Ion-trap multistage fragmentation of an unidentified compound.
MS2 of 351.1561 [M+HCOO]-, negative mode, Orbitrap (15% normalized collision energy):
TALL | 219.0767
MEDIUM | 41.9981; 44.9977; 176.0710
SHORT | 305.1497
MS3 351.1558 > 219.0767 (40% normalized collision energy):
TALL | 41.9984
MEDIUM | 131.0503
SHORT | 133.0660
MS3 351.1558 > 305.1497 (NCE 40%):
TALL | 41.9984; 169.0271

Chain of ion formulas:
C17H23N2O6- -(C6H12O3)-> C11H11N2O3-
C17H23N2O6- -(CH2O2)-> C16H21N2O4-
{"formula": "C16H22N2O4", "smiles": "NC(=O)C(O)C(Cc1ccccc1)NC(=O)OC1CCCC1"}
